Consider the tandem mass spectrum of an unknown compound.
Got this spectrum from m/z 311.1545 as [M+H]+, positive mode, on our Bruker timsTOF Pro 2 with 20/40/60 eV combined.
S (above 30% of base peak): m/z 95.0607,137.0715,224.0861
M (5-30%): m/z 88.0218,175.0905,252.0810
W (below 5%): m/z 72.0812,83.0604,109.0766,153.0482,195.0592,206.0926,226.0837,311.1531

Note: [M+H]+ assumed; M = 311.1545 - 1.0073 = 310.1472 Da.
Within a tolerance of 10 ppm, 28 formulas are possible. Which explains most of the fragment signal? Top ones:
C14H22N4O2S +2.8 ppm, 99%
C9H23ClN8S +5.6 ppm, 98%
C16H23ClN2O2 +7.8 ppm, 91%
C15H23N2O3P +8.4 ppm, 91%
Most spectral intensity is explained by C14H22N4O2S; it sits at +2.8 ppm with RDBE 6.
Identify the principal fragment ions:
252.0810 C11H14N3O2S+, loss of C3H9N
224.0861 C10H14N3OS+, loss of C4H9NO
195.0592 C9H11N2OS+, loss of C5H12N2O
175.0905 C7H15N2OS+, loss of C7H8N2O
153.0482 C7H9N2S+, loss of C7H14N2O2
137.0715 C7H9N2O+, loss of C7H14N2OS
95.0607 C5H7N2+, loss of C9H16N2O2S
88.0218 C3H6NS+, loss of C11H17N3O2
83.0604 C4H7N2+, loss of C10H16N2O2S
Observed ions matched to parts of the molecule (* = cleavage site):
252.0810 *C(=O)C1CSCN1C(=O)CCc1cnn(C)c1
224.0861 *C1CSCN1C(=O)CCc1cnn(C)c1
175.0905 *N1CSCC1C(=O)N(C)CC
137.0715 *C(=O)CCc1cnn(C)c1
Formula C14H22N4O2S - structure c1(CCC(=O)N2CSCC2C(=O)N(C)CC)cnn(C)c1.
Alternative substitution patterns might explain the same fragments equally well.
